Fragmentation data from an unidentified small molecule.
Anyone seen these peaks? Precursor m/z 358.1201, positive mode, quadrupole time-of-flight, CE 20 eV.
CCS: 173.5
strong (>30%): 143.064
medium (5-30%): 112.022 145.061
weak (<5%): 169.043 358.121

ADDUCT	[M+H]+
FRAGMENTS	112.022 C5H6NS+
FORMULA	C16H18F3N3OS
RDBE	8
GROUPS	urea, benzene ring, thiazole, trifluoromethyl
SMILES	Cc1nc(CN(C)C(=O)NC(C)c2cccc(C(F)(F)F)c2)cs1
